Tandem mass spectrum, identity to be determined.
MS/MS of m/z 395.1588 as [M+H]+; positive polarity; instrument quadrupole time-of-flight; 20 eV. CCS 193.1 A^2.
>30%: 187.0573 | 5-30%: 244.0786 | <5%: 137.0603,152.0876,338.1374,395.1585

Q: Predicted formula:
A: C20H21F3N2O3
Q: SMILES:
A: COc1cc(CN(C)C(=O)NC2CC2c2ccc(F)cc2)ccc1OC(F)F
